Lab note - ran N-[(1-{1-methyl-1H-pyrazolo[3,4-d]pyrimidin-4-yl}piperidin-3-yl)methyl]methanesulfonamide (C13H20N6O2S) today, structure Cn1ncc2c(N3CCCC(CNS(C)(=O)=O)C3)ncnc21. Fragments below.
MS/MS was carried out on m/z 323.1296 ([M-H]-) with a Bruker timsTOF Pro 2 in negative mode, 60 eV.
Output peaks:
+++, over 30%: 148.063 [C6H6N5-], 146.047 [C6H4N5-], 63.962 [O2S-]
++, 5 to 30%: 133.051 [C6H5N4-], 133.039, 121.053 [C5H5N4-], 93.996 [CH4NO2S-], 90.010, 78.985 [CH3O2S-], 78.973 [HNO2S-], 64.970 [HO2S-]
+, up to 5%: 91.018
Collision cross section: 178.6
